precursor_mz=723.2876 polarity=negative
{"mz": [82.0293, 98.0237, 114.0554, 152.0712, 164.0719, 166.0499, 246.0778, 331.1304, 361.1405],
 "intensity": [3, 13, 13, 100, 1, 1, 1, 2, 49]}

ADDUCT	[2M-H]-
FORMULA	C18H22N2O6
GROUPS	carboxylic acid, amide, lactam, methoxy, benzene ring, pyrrolidine
SMILES	COc1cc(OC)cc(N2CC(C(=O)N3CCC(C(=O)O)C3)CC2=O)c1
INSTRUMENT	Bruker timsTOF Pro 2
COLLISION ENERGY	60 eV
CCS	257.1
